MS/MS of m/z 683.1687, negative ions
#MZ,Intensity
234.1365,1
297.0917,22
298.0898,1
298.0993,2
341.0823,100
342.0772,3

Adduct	[2M-H]-
Neutral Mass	342.0886
Formula	C14H18N2O6S
Smiles	O=C(O)c1ccc(S(=O)(=O)N2CCCC2C(=O)N2CCCC2)o1
Name	5-{[2-(pyrrolidine-1-carbonyl)pyrrolidin-1-yl]sulfonyl}furan-2-carboxylic acid
Instrument	Bruker timsTOF Pro 2
Collision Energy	20 eV
Ccs	239.8
